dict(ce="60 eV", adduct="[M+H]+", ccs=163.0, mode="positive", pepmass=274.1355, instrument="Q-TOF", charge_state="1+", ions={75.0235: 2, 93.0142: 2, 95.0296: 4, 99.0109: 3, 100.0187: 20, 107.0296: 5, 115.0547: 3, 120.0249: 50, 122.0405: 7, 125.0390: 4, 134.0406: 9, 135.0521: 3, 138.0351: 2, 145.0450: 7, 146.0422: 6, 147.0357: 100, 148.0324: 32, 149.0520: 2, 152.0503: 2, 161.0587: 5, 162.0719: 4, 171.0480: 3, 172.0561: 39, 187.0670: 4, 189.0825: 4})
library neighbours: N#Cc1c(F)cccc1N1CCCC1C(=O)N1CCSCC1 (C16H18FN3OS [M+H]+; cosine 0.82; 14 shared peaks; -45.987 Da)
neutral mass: 273.1277
formula: C15H16FN3O
fragments: 172.0561 C11H7FN+; 147.0357 C8H4FN2+; 120.0249 C7H3FN+
smiles: N#Cc1cc(F)ccc1N1CCCC1C(=O)NC1CC1
name: 1-(2-cyano-4-fluorophenyl)-N-cyclopropylpyrrolidine-2-carboxamide
